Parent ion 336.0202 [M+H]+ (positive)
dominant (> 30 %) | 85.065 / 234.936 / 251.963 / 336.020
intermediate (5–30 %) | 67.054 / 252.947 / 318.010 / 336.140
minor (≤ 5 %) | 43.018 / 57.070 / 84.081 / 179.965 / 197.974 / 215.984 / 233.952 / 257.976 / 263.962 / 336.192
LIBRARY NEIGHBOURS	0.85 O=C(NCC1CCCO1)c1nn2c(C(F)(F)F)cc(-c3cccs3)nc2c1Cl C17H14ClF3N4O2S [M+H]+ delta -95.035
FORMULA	C10H14IN3O2
FRAGMENTS	318.010 C10H13IN3O+; 263.962 C6H7IN3O+; 251.963 C5H7IN3O+; 234.936 C5H4IN2O+; 85.065 C5H9O+; 67.054 C5H7+
NEUTRAL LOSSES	H2O (water) to 318.010
SMILES	Cn1cc(I)c(C(=O)NCC2CCCO2)n1
INSTRUMENT	Orbitrap ID-X
COLLISION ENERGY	NCE 20%
